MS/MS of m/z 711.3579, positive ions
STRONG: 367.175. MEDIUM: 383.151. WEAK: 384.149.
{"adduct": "[2M+Na]+", "formula": "C18H24N4O3", "fragments": "367.175 C18H24N4NaO3+", "instrument": "Bruker timsTOF Pro 2", "collision_energy": "20/40/60 eV combined", "ccs": "242.6"}
